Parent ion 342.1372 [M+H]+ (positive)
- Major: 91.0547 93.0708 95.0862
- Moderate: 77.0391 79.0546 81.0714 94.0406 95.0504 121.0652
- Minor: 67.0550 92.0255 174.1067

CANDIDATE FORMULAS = C12H19F4N5S (+0.6 ppm), C16H23NO5S (+0.7 ppm), C18H20N3O2P (+1.8 ppm); 53 CHNOPSFCl formulas within 10 ppm
FORMULA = C16H23NO5S
PRECURSOR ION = C16H24NO5S+
FRAGMENTS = 95.0862 C7H11+; 95.0504 C6H7O+; 93.0708 C7H9+; 91.0547 C7H7+; 77.0391 C6H5+
SMILES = CCOc1cccc(S(=O)(=O)NCC2CCC(C(=O)O)CC2)c1
INSTRUMENT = Bruker timsTOF Pro 2
COLLISION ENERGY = 60 eV
CCS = 190.6
